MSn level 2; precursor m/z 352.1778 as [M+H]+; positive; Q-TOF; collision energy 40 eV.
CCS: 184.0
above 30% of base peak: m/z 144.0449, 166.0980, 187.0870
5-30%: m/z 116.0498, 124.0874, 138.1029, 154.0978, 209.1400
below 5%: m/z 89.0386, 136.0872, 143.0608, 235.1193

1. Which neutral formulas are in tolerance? C19H21N5O2 (+2.8 ppm), C15H27ClFN3O3 (-5.6 ppm), C10H24F3N5O5 (-6.9 ppm), C16H27F2NO3S (+7.3 ppm); 38 CHNOPSFCl formulas within 10 ppm
2. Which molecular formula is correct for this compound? C19H21N5O2
3. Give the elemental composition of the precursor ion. C19H22N5O2+
4. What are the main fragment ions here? 209.1400 C10H17N4O+, 187.0870 C11H11N2O+, 166.0980 C8H12N3O+, 154.0978 C7H12N3O+, 144.0449 C9H6NO+, 138.1029 C7H12N3+, 124.0874 C6H10N3+, 116.0498 C8H6N+
5. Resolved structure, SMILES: n1ccc(C2CN(C(=O)c3cc4ccccc4[nH]3)CCO2)nc1N(C)C
